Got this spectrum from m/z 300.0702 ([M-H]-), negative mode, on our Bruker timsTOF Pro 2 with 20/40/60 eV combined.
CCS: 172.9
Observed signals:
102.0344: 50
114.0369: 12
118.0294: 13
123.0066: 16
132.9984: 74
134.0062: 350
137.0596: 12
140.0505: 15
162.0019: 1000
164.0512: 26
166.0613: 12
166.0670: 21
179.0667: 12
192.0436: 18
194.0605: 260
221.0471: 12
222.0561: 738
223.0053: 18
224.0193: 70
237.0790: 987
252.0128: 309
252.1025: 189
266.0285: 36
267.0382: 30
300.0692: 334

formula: C16H15NO3S
smiles: COc1ccc(S(=O)Cc2ccc(C#N)cc2)cc1OC
name: 4-[(3,4-dimethoxybenzenesulfinyl)methyl]benzonitrile
